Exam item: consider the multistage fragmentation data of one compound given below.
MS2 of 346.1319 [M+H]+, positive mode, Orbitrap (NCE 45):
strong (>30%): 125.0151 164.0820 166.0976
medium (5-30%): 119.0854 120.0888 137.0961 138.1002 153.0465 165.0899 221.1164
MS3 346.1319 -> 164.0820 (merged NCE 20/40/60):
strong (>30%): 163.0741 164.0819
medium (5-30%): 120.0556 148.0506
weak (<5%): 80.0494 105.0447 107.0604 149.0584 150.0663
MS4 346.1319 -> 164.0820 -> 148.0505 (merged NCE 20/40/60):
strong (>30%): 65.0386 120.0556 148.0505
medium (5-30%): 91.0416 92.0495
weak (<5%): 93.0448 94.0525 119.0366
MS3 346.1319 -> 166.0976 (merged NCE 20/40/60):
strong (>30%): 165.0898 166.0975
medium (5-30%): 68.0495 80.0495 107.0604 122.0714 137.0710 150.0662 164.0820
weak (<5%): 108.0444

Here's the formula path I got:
C18H21ClN3O2+ -(C10H11ClO)-> C8H10N3O+ -(CH4)-> C7H6N3O+
C18H21ClN3O2+ -(C10H9ClO)-> C8H12N3O+
Q: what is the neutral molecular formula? C18H20ClN3O2
Can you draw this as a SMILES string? CC(Cc1cccc(Cl)c1)C(=O)N1CCc2nn(C)c(=O)cc2C1
